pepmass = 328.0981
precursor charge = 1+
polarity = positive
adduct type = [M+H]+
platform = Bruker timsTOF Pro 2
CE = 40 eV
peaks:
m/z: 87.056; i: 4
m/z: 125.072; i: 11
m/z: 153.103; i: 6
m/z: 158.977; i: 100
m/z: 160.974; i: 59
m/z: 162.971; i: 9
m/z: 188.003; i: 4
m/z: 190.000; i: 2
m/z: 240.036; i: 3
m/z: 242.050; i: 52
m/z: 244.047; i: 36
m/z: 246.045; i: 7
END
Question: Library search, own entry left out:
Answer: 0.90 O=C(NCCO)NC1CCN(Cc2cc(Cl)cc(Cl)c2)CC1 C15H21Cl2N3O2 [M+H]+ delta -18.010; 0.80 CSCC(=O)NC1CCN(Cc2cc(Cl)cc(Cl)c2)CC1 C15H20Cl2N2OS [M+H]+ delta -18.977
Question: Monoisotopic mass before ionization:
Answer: 327.0905
Question: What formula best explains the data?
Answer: C15H19Cl2N3O
Question: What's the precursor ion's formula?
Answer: C15H20Cl2N3O+
Question: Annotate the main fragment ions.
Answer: 242.050 C12H14Cl2N+; 188.003 C8H8Cl2N+; 158.977 C7H5Cl2+; 153.103 C8H13N2O+; 125.072 C6H9N2O+
Question: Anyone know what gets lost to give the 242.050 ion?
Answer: C3H6N2O
Question: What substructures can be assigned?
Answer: tertiary amine; urea; benzene ring; piperidine; aryl chloride
Question: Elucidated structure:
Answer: O=C1NCCN1C1CCN(Cc2cc(Cl)cc(Cl)c2)CC1
